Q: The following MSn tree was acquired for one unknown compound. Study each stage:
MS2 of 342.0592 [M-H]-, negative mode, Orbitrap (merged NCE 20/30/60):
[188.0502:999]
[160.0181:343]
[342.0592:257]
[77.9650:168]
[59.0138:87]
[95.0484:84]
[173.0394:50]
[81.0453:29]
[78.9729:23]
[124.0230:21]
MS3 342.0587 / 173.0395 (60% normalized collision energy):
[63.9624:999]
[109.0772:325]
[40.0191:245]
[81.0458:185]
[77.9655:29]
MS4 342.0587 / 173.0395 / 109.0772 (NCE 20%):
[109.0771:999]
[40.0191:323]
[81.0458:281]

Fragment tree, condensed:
C13H16N3O4S2-, minus C7H7NO2S gives C6H9N2O2S-, minus O2S gives C6H9N2-
{"formula": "C13H17N3O4S2", "smiles": "CCn1cc(S(=O)(=O)NC(CC(=O)O)c2ccsc2)nc1C"}
